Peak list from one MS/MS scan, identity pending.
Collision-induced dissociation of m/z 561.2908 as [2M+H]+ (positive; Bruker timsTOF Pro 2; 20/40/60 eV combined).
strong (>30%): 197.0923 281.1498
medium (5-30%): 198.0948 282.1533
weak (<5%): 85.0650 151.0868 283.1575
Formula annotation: C14H20N2O4. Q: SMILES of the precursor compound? CCCCC(=O)N1CCC(c2cc(C(=O)O)on2)CC1. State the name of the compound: 3-(1-pentanoylpiperidin-4-yl)-1,2-oxazole-5-carboxylic acid.
